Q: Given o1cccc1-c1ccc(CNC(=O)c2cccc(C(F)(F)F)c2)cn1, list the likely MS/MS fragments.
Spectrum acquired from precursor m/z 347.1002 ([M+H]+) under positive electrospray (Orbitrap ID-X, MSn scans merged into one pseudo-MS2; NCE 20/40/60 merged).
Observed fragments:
347.100/1.00[C18H14F3N2O2+]  158.060/0.55[C10H8NO+]  130.065/0.53[C9H8N+]  145.026/0.53[C7H4F3+]  173.021/0.42[C8H4F3O+]  95.049/0.24  103.054/0.22  77.038/0.16[C6H5+]  131.049/0.12  51.023/0.10[C4H3+]  173.032/0.10  123.035/0.09  131.073/0.08[C9H9N+]  75.023/0.07[C6H3+]  113.040/0.07  105.045/0.07[C6H5N2+]
